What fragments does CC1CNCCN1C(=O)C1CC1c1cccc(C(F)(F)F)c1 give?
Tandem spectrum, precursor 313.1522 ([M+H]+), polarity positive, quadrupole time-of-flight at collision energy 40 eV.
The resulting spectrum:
{193.0465, 1000}|{195.0425, 702}|{144.0577, 674}|{165.0518, 530}|{101.1083, 436}|{213.0533, 386}|{185.0583, 343}|{223.0491, 271}|{127.0551, 125}|{116.0625, 69}|{145.0457, 68}|{164.0437, 59}|{159.0424, 54}|{84.0820, 50}|{256.0954, 40}|{115.0552, 38}
